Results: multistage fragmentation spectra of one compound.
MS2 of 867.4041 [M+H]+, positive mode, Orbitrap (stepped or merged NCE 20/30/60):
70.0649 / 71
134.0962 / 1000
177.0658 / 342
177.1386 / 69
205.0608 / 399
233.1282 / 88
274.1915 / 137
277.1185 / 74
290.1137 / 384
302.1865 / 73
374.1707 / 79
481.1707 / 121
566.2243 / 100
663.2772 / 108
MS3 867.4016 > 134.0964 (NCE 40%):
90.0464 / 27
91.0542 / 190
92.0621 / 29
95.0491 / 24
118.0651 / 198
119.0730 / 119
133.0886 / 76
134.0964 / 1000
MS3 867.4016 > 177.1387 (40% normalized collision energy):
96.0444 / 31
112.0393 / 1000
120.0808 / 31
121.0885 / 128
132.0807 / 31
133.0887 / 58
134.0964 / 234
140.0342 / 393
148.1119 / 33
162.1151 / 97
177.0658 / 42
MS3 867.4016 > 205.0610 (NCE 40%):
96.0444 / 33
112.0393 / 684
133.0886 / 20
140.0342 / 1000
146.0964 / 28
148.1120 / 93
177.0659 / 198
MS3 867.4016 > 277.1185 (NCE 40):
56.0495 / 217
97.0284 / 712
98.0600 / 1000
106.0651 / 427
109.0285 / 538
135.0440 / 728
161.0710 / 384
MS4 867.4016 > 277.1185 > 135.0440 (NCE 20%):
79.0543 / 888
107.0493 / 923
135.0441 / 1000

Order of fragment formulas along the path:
C45H55N8O10+ -(C36H43N7O10)-> C9H12N+
Molecular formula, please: C45H54N8O10. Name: Pristinamycin IA. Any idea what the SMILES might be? CCC1NC(=O)C(NC(=O)c2ncccc2O)C(C)OC(=O)C(c2ccccc2)NC(=O)C2CC(=O)CCN2C(=O)C(Cc2ccc(N(C)C)cc2)N(C)C(=O)C2CCCN2C1=O.
